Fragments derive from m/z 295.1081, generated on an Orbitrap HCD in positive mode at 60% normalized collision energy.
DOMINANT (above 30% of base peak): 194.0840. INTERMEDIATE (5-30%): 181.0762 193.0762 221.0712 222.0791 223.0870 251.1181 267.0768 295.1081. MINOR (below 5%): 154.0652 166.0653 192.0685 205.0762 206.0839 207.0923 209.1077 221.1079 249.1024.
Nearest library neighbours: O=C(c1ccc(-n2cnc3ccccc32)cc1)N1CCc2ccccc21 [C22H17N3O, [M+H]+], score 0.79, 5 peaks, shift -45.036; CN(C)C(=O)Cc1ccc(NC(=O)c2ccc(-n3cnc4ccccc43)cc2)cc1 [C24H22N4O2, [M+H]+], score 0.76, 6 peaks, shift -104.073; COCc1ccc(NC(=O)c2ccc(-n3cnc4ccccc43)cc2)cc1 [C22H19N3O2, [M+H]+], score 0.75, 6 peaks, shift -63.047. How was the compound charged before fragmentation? [M+H]+. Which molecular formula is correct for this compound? C17H14N2O3. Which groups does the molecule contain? carboxylic acid; benzene ring; pyridine. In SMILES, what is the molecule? c1cnccc1-c1ccc2c(=O)c(C(=O)O)cn(CC)c2c1. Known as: Rosoxacin.
